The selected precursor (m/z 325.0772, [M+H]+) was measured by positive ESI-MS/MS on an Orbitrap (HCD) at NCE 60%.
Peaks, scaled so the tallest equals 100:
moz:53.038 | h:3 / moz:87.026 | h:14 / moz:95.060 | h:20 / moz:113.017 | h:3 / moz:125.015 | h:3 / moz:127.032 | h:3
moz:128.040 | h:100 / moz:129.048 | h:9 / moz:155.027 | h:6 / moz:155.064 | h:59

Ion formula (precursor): C15H18ClN2O2S+. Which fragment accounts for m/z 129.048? C5H9N2S+. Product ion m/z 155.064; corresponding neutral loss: C8H7ClO2. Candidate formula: C15H17ClN2O2S. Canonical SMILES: Cc1cc(Cl)ccc1OC(C)C(=O)Nc1nc(C)c(C)s1.
